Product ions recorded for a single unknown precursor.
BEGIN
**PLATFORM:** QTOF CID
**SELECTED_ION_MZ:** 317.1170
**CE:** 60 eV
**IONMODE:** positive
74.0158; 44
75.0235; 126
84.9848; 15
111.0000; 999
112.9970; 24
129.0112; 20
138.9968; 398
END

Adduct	[M+H]+
Formula	C16H17ClN4O
Smiles	CC1CN(C(=O)c2ccc(Cl)cc2)CCN1c1cnccn1
